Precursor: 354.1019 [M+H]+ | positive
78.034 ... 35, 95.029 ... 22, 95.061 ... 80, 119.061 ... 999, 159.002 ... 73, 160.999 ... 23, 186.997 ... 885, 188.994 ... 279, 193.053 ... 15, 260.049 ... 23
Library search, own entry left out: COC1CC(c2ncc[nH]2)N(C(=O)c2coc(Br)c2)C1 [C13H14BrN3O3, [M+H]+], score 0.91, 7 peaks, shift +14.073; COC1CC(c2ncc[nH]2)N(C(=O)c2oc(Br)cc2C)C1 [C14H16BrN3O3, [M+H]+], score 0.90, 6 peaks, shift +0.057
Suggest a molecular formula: C16H17ClFN3O3
Annotated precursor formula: C16H18ClFN3O3+
Label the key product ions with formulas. 186.997 C8H5ClFO2+, 159.002 C7H5ClFO+, 95.061 C5H7N2+, 78.034 C5H4N+
Give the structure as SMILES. Fc1c(Cl)cc(OC)cc1C(=O)N1CC(OC)CC1c1ncc[nH]1
MS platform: Bruker timsTOF Pro 2
Collision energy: 40 eV
CCS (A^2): 180.9
